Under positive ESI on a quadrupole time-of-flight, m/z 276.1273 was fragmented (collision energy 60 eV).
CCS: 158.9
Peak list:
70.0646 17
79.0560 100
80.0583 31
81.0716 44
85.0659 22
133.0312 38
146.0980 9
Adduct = [M+H]+
Formula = C12H21NO4S
Smiles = CC1CC(C)C(C(=O)NC2(C)CCS(=O)(=O)C2)O1
